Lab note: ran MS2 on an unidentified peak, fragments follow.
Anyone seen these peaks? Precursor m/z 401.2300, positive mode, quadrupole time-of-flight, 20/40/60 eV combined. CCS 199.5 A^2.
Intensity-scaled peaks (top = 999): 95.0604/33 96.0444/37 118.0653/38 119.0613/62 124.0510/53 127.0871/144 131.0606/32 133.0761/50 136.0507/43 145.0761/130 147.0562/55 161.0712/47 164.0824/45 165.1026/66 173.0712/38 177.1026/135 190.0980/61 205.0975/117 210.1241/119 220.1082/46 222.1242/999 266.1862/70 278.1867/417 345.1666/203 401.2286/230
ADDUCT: [M+H]+
NEUTRAL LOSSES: C4H8 (butene) to 345.1666
FORMULA: C20H28N6O3
SMILES: COCCn1cc(C2C(CNC(=O)c3ccnnc3)CC(=O)N2C(C)(C)C)cn1
